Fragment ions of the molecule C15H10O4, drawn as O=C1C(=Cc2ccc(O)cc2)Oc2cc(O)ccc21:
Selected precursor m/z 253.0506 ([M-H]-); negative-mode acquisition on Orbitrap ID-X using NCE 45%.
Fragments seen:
tall [above 30% of base peak]	91.0189 [C6H3O-] 117.0346 [C8H5O-] 135.0088 [C7H3O3-] 253.0499 [C15H9O4-]
medium [5-30%]	133.0295 [C8H5O2-] 153.0194 180.0579 [C13H8O-] 197.0605 [C13H9O2-] 208.0527 [C14H8O2-] 209.0606 [C14H9O2-] 224.0475 [C14H8O3-] 225.0553 [C14H9O3-]
